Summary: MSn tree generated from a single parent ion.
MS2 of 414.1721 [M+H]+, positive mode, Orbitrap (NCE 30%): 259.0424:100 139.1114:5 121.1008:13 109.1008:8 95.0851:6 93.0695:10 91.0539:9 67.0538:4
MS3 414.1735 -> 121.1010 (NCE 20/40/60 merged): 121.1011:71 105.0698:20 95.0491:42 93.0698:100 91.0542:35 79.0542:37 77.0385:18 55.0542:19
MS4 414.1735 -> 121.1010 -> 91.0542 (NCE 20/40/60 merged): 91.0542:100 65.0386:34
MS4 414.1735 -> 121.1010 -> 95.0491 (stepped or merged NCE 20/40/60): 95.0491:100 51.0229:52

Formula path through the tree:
C23H28NO4S+ -(C14H15NO4S)-> C9H13+ -(C2H6)-> C7H7+
Top-ranked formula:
C23H27NO4S
Predicted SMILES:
CC1(CNC(=O)c2cccc(S(=O)(=O)Cc3ccccc3)c2)CCOC1C1CC1
